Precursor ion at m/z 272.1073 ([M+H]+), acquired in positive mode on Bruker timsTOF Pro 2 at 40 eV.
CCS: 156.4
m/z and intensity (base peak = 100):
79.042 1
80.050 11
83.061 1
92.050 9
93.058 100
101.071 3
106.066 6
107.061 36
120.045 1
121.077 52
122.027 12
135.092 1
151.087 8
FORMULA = C11H17N3O3S
GROUPS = amide, sulfonamide, pyridine
SMILES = CN(Cc1ccncc1)C(=O)CN(C)S(C)(=O)=O
